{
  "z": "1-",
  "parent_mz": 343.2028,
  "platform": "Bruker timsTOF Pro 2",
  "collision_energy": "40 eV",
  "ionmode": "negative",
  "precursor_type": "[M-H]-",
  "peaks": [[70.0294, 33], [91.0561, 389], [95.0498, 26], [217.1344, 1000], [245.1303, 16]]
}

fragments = 217.1344 C13H17N2O-; 91.0561 C7H7-; 70.0294 C3H4NO-
formula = C20H28N2O3
rdbe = 8
smiles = N(C(=O)c1ccccc1C)C1CCN(C(=O)C2(O)CCCCC2)CC1
